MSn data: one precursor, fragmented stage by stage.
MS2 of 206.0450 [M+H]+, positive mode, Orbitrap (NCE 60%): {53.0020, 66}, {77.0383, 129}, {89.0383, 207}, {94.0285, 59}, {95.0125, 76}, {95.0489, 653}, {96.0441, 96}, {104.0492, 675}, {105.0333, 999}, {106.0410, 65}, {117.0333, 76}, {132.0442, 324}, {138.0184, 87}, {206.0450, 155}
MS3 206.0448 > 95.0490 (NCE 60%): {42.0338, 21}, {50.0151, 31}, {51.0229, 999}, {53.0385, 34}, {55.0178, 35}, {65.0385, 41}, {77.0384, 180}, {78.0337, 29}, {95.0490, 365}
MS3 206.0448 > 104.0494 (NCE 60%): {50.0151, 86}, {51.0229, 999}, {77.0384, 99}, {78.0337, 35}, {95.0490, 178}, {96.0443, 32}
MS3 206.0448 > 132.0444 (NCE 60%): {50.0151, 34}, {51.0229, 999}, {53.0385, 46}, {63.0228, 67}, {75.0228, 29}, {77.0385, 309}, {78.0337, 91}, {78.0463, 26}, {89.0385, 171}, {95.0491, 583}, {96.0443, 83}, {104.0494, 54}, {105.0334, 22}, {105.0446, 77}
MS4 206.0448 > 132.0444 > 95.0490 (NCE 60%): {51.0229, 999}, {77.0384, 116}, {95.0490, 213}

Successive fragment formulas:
C10H8NO4+ -(C2H2O3)-> C8H6NO+
What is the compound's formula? C10H7NO4
Which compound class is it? Organoheterocyclic compounds / Pyridines and derivatives
Proposed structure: O=C(O)c1ccc(-c2ccco2)[nH]c1=O
